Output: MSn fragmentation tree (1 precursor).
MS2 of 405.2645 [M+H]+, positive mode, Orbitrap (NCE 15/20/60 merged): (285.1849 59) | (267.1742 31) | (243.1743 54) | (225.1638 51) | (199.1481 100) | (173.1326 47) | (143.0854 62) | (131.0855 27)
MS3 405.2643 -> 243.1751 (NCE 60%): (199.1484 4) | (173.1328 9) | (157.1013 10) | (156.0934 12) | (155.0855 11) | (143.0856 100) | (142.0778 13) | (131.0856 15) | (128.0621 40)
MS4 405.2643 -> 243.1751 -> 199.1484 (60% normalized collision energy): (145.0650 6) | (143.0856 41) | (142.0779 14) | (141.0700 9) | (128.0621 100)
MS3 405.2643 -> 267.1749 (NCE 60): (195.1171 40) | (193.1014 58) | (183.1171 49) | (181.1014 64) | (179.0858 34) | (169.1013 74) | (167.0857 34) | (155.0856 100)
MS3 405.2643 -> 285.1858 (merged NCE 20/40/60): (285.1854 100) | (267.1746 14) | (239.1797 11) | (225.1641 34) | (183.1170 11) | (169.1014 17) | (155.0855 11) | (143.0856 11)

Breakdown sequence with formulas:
C24H37O5+ -(C7H14O4)-> C17H23O+ -(C2H4O)-> C15H19+
C24H37O5+ -(C5H14O4)-> C19H23O+
C24H37O5+ -(C5H12O3)-> C19H25O2+
Question: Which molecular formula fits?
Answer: C24H36O5
Question: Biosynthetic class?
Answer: Polyketides / Cyclic polyketides
Question: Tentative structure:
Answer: CCC(C)C(=O)OC1CC(C)C=C2C=CC(C)C(CCC3CC(O)CC(=O)O3)C21
Question: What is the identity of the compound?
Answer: lovastatin
